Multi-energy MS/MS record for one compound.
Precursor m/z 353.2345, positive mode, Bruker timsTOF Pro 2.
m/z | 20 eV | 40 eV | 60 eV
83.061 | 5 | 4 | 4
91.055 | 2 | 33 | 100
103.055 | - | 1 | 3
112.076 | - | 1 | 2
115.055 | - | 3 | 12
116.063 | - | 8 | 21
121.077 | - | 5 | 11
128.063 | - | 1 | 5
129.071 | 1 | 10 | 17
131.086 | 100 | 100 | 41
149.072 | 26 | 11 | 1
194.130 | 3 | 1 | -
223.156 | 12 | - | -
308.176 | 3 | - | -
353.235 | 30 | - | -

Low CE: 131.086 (C10H11+) most intense. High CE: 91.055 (C7H7+) most intense.
1. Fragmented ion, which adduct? [M+H]+
2. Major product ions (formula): 223.156 C11H19N4O+; 149.072 C8H9N2O+; 131.086 C10H11+; 129.071 C10H9+; 121.077 C7H9N2+; 116.063 C9H8+; 115.055 C9H7+; 91.055 C7H7+
3. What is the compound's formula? C21H28N4O
4. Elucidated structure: CCN1C(=O)CC(CNCC(C)=Cc2ccccc2)C1c1nccn1C
